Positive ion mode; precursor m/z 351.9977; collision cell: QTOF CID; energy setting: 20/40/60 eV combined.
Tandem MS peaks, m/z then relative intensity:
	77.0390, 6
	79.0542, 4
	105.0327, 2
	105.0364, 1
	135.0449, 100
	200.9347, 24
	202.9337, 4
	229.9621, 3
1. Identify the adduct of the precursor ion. [M+H]+
2. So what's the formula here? C15H11BrFNO3
3. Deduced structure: O=C(NCc1ccc2c(c1)OCO2)c1ccc(Br)cc1F
